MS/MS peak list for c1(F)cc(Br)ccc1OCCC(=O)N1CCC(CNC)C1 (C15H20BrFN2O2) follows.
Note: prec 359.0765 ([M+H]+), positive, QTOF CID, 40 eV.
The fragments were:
82.065;8, 84.081;100, 98.096;11, 110.096;7, 115.123;63,
126.092;8, 138.092;9, 151.124;10, 169.134;38, 202.951;27
